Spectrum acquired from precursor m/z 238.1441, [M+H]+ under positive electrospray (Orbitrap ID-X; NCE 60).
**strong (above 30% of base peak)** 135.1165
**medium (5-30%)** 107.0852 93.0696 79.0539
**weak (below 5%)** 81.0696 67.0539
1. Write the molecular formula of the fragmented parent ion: C13H20NO3+
2. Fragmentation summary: 135.1165 C10H15+, 107.0852 C8H11+, 93.0696 C7H9+, 79.0539 C6H7+
3. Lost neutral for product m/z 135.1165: C3H5NO3
4. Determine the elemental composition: C13H19NO3
5. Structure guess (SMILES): C1C2CC3CC1CC(C(=O)NCC(=O)O)(C2)C3
